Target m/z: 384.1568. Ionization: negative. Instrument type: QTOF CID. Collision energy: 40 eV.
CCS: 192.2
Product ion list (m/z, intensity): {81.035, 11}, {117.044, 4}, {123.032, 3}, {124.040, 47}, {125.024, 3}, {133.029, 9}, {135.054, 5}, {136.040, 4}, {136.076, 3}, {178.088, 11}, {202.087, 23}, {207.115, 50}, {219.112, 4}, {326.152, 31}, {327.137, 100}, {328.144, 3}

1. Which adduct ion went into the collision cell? [M-H]-
2. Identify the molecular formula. C20H23N3O5
3. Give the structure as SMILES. Cc1occc1C(=O)NC1CCN(C(=O)c2ccccc2OCC(N)=O)CC1
